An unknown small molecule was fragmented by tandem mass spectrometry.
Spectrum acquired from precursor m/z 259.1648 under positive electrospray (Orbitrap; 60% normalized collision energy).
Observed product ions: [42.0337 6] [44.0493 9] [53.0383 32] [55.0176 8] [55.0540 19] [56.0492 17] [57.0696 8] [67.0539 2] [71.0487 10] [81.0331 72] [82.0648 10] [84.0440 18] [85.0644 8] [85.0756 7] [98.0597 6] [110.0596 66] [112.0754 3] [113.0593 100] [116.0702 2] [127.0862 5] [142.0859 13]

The [M+H]+ assignment implies a neutral mass of 259.1648 - 1.0073 = 258.1575 Da.
Neutral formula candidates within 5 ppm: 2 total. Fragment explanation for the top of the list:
C12H22N2O4 -1.7 ppm, 100%
C13H23FN2S +3.6 ppm, 26%
Second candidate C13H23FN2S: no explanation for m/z 113.0593. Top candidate C12H22N2O4: C6H9O2+.
Preferred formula C12H22N2O4 -- -1.7 ppm, RDBE 3, strongest fragment support.
Consistent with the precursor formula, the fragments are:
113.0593 C6H9O2+, loss of C6H14N2O2
110.0596 C6H8NO+, loss of C6H15NO3
84.0440 C4H6NO+, loss of C8H17NO3
81.0331 C5H5O+, loss of C7H18N2O3
56.0492 C3H6N+, loss of C9H17NO4
55.0540 C4H7+, loss of C8H16N2O4
53.0383 C4H5+, loss of C8H18N2O4
Interpreted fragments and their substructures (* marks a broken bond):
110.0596 *C(=O)C1CNCCC1*
56.0492 *CCNC*
55.0540 *C(C)(C)C
Pretty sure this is trans-4-Boc-Amino-piperidine-3-carboxylic acid methyl ester, C12H22N2O4, SMILES COC(=O)C1CNCCC1NC(=O)OC(C)(C)C.
